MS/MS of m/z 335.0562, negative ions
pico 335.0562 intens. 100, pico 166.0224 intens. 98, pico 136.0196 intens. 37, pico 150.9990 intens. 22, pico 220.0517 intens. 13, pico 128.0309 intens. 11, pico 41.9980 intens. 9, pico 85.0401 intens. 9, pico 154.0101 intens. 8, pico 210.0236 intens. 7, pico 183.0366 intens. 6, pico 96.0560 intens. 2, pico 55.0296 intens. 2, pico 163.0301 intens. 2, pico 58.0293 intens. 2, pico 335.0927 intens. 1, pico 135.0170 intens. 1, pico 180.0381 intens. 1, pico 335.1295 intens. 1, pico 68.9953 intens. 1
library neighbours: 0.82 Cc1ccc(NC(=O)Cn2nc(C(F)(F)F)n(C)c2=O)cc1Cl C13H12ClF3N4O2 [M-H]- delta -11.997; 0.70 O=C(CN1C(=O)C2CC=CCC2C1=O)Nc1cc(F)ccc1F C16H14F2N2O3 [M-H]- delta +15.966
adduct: [M-H]-
neutral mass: 336.0646
candidate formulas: C11H20Cl2F2N2OS (-2.0 ppm), C12H18ClFN4S2 (-3.2 ppm), C12H9F5N4O2 (-3.2 ppm), C12H10ClFN8O (-4.6 ppm), C11H17Cl2F3N2O2 (+4.6 ppm); 58 CHNOPSFCl formulas within 5 ppm
formula: C12H9F5N4O2
precursor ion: C12H8F5N4O2-
diagnostic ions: 41.9980 = cyanate
smiles: Cn1c(C(F)(F)F)nn(CC(=O)Nc2cc(F)ccc2F)c1=O
instrument: Orbitrap ID-X
collision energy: NCE 20/45/60 merged
